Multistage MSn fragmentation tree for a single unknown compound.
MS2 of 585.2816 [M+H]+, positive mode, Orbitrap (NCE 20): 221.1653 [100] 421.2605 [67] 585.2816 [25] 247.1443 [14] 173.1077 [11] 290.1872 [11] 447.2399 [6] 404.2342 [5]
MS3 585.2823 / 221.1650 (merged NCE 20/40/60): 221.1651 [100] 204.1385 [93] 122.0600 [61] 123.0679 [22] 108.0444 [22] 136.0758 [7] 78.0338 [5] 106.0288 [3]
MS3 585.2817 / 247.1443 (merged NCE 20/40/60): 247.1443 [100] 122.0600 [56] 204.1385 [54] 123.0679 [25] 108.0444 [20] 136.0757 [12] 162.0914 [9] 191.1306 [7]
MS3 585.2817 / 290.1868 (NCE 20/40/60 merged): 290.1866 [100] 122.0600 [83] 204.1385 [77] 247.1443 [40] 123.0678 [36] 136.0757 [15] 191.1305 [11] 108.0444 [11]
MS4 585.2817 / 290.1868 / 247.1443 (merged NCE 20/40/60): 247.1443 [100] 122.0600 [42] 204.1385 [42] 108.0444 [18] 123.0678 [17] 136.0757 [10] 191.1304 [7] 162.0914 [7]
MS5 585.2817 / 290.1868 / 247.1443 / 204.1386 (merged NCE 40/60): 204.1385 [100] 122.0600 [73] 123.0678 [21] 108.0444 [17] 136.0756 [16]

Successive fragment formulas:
C32H37N6O5+, minus C19H16N4O4 gives C13H21N2O+
C32H37N6O5+, minus C18H18N4O3 gives C14H19N2O2+
C32H37N6O5+, minus C16H13N3O3 gives C16H24N3O2+, minus C2H5N gives C14H19N2O2+, minus CHNO gives C13H18NO+
{"formula": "C32H36N6O5", "class": "Carboxylic acids and derivatives / Amino acids, peptides, and analogues", "smiles": "COc1ccc(C2(CNC(=O)C(C)(Cc3c[nH]c4ccccc34)NC(=O)Nc3ccc([N+](=O)[O-])cc3)CCCCC2)nc1"}
